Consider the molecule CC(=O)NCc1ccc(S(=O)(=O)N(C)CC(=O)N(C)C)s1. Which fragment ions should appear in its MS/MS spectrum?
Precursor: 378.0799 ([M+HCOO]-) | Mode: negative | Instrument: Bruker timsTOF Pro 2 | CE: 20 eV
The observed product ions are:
MZ=152.018; y=33,
MZ=179.049; y=51,
MZ=261.037; y=23,
MZ=332.075; y=100,
MZ=333.084; y=3
CCS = 180.2
